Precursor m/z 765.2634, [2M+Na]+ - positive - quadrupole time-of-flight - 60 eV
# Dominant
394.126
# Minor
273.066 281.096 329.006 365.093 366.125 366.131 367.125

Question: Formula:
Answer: C20H21NO6
Question: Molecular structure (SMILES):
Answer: O(c1ccccc1OCC)c1ccccc1C(=O)N1CCOC(C(=O)O)C1
Question: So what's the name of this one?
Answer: 4-[2-(2-ethoxyphenoxy)benzoyl]morpholine-2-carboxylic acid
